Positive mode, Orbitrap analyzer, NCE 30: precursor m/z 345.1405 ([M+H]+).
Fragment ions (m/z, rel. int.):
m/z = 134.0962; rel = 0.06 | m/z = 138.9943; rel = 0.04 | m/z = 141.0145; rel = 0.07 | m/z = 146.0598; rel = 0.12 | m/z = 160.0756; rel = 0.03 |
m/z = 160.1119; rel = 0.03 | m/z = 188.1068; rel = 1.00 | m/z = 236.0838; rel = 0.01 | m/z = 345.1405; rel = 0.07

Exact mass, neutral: 344.1336. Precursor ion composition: C19H19F2N2O2+. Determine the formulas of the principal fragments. 188.1068 C12H14NO+; 146.0598 C9H8NO+; 141.0145 C7H3F2O+. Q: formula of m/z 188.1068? C12H14NO+. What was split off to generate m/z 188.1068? C7H5F2NO. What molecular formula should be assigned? C19H18F2N2O2. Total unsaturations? 11. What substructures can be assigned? amide, lactam, benzene ring, aryl fluoride. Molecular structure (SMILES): C1(=O)C(NC(=O)c2cc(F)cc(F)c2)CCN1c1ccc(C)c(C)c1. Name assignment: N-[1-(3,4-dimethylphenyl)-2-oxopyrrolidin-3-yl]-3,5-difluorobenzamide.
